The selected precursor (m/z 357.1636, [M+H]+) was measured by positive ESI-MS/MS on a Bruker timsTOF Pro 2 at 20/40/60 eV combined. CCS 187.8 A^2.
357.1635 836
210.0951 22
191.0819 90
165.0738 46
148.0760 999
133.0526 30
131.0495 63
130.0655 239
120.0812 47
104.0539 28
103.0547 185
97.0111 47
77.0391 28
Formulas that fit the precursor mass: C13H24N8S2 (-0.6 ppm), C20H24N2O2S (+1.3 ppm), C10H22F2N8O2S (+2.5 ppm), C19H29ClO2S (-3.8 ppm), C13H25FN2O8 (-8.9 ppm); 72 CHNOPSFCl formulas within 10 ppm. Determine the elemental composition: C20H24N2O2S. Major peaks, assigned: 191.0819 C10H11N2O2+, 148.0760 C9H10NO+, 130.0655 C9H8N+. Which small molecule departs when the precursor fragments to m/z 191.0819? C10H14S. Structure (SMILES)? O=C(NC1CCCc2[nH]c(=O)ccc21)C1(c2cccs2)CCCCC1.
